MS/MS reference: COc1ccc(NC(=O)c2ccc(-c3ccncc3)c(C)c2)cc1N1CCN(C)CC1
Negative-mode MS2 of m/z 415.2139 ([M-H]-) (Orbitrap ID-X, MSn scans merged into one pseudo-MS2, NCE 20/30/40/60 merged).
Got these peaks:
INTENSE (> 30 %): 400.189, 415.212
MODERATE (5–30 %): 315.112, 316.109, 328.108, 330.123
